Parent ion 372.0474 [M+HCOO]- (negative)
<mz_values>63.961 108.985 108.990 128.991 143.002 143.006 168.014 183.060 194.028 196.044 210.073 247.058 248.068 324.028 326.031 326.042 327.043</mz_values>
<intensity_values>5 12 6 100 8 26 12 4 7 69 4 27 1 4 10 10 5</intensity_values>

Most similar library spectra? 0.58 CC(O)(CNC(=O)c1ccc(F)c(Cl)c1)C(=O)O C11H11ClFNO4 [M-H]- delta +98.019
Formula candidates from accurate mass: C21H7F2NO (-1.1 ppm), C15H15ClFNO2S (-1.2 ppm), C13H11F6NS (-7.5 ppm); 88 CHNOPSFCl formulas within 10 ppm
Neutral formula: C15H15ClFNO2S
Structural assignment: Cc1ccc(NCc2ccc(Cl)c(F)c2)cc1S(C)(=O)=O
Instrument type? Bruker timsTOF Pro 2
CE: 40 eV
CCS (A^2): 196.2
